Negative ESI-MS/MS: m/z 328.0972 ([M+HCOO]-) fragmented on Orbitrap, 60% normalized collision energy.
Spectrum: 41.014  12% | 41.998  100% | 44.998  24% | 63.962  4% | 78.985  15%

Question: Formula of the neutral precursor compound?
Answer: C12H17N3O3S
Question: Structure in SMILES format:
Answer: CC(C)c1ccc(C(=O)N=C(N)N)cc1S(C)(=O)=O
